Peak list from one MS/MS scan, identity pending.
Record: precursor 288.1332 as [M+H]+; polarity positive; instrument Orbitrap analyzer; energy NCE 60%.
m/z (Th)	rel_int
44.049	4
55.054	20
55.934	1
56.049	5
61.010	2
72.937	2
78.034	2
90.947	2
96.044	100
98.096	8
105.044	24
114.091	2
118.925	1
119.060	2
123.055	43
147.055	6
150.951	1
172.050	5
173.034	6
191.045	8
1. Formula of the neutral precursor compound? C15H17N3O3
2. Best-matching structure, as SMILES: O=C(c1cnc2ccccn2c1=O)N(CCO)C1CCC1
